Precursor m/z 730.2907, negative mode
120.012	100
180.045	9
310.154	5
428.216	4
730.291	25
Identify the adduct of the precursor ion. [M-H]-
Which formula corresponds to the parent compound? C35H46FN5O9S
Give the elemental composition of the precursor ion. C35H45FN5O9S-
Tentative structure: CC(C)(C)OC(=O)NC1CCCCCC=CC2CC2(C(=O)NS(=O)(=O)C2CC2)NC(=O)C2CC(OC(=O)N3Cc4cccc(F)c4C3)CN2C1=O
Compound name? Danoprevir
Instrument: Orbitrap ID-X
Energy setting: 20% (normalized)
